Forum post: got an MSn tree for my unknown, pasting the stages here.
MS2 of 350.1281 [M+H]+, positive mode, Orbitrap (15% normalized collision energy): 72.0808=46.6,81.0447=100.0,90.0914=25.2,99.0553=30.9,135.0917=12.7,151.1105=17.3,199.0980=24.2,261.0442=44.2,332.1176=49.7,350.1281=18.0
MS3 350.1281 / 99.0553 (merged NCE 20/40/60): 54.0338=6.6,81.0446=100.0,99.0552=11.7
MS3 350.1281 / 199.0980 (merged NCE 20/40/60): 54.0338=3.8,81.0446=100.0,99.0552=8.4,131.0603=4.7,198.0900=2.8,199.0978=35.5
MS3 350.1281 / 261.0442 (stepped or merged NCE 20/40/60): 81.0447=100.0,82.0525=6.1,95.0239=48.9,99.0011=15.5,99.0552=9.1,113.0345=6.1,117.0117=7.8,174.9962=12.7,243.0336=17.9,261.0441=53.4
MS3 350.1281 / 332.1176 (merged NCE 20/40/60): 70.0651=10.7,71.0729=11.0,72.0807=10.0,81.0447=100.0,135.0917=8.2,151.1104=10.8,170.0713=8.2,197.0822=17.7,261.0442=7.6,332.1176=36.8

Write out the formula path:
C15H20N5O3S+, minus C4H9NO3S gives C11H11N4+
C15H20N5O3S+, minus C4H11NO gives C11H9N4O2S+
C15H20N5O3S+, minus H2O gives C15H18N5O2S+
formula	C15H19N5O3S
smiles	CC(C)(O)CNS(=O)(=O)c1ccc(C#N)cc1NCc1ccn[nH]1
